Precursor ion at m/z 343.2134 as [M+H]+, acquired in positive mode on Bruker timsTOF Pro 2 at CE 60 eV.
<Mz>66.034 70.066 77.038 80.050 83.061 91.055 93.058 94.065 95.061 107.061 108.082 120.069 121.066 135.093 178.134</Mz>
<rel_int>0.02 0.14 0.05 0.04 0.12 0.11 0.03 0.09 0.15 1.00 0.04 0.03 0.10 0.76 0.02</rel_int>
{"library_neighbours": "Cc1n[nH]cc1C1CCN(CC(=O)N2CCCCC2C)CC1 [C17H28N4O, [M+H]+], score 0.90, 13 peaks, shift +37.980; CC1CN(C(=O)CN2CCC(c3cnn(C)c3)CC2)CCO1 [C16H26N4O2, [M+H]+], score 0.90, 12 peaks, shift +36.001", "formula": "C19H26N4O2", "smiles": "COc1cccc(CNC(=O)CN2CCC(c3cnn(C)c3)CC2)c1"}
